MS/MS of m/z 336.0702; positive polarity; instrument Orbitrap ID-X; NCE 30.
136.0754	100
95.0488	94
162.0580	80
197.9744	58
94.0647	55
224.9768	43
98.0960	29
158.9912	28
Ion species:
[M+H]+
Formulas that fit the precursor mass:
C16H14FNO4S (+0.5 ppm), C11H12ClF6N3 (+1.6 ppm), C9H20ClFN3O3PS (-1.9 ppm), C17H7F2N5O (+3.2 ppm), C17H15F2NS2 (+4.6 ppm); 45 CHNOPSFCl formulas within 5 ppm
MolecularFormula:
C16H14FNO4S
Anyone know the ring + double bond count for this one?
10
Write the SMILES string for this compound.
CC(=O)c1cccc(NC(=O)CS(=O)(=O)c2ccc(F)cc2)c1
